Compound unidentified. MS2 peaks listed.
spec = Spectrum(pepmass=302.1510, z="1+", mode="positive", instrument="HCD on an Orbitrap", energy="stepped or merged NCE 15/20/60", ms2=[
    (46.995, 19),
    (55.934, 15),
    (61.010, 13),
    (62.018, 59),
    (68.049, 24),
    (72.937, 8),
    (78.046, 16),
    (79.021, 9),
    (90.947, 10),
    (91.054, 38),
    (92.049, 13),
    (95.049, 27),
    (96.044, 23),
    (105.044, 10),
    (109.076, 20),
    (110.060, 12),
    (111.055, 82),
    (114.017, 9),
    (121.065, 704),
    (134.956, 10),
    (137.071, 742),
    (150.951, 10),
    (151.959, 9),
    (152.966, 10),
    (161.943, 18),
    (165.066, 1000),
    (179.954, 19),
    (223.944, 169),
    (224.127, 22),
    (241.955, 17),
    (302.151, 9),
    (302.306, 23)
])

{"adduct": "[M+H]+", "neutral_mass": "301.1426", "precursor_ion": "C16H20N3O3+", "fragments": "165.066 C8H9N2O2+, 137.071 C7H9N2O+, 121.065 C8H9O+, 111.055 C5H7N2O+, 91.054 C7H7+", "diagnostic_ions": "121.065 = methoxybenzyl; 91.054 = benzyl/tropylium", "formula": "C16H19N3O3", "rdbe": "9", "groups": "amide, methoxy, benzene ring", "smiles": "COc1ccc(CNC(=O)C(C)n2nc(C)ccc2=O)cc1"}
